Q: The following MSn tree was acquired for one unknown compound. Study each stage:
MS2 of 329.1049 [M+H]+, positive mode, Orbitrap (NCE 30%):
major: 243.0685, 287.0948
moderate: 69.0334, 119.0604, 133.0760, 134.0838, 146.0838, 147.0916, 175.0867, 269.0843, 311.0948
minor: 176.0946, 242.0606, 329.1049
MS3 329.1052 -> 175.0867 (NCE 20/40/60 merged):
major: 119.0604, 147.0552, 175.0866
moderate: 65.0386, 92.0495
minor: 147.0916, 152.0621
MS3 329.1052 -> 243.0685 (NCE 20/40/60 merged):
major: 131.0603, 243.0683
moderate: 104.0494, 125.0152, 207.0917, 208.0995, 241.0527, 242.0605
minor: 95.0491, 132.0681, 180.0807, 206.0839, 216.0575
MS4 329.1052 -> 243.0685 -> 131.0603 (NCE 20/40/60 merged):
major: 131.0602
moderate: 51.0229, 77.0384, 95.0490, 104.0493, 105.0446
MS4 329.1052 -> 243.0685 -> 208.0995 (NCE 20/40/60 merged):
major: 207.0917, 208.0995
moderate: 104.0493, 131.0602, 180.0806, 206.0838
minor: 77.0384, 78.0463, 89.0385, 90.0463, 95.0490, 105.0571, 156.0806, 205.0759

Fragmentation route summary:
C18H18ClN2O2+ -(C8H7ClO)-> C10H11N2O+
C18H18ClN2O2+ -(C4H6O2)-> C14H12ClN2+ -(C6H5Cl)-> C8H7N2+
C18H18ClN2O2+ -(C4H6O2)-> C14H12ClN2+ -(Cl)-> C14H12N2+
1. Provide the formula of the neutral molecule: C18H17ClN2O2
2. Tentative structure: CC1CC(=O)Nc2ccccc2N1C(=O)Cc1ccc(Cl)cc1
